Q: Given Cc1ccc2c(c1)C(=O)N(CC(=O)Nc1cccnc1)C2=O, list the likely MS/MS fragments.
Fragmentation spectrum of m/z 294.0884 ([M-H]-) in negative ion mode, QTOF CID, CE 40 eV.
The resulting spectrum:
strong (>30%): 146.062 [C9H8NO-] 160.041 [C9H6NO2-]
medium (5-30%): 91.056 [C7H7-] 116.051 [C8H6N-] 119.050 [C8H7O-] 174.056 [C10H8NO2-]
weak (<5%): 173.048 [C10H7NO2-]
CCS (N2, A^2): 171.9
